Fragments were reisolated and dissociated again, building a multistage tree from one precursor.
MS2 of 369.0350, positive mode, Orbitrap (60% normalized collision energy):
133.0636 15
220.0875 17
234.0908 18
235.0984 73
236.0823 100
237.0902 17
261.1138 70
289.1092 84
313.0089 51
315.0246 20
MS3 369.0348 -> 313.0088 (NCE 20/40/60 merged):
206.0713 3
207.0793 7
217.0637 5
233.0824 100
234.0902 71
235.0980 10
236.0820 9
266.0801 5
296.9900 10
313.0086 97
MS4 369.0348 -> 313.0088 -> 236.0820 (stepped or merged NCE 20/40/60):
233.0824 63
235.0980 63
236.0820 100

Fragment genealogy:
C17H14BrN4O+ -(C3H4O)-> C14H10BrN4+
Identify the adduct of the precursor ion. [M+H]+. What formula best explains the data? C17H13BrN4O. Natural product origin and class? Alkaloids / Anthranilic acid alkaloids / Acridone alkaloids. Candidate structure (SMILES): C=CC(=O)Nc1ccc2ncnc(Nc3cccc(Br)c3)c2c1.
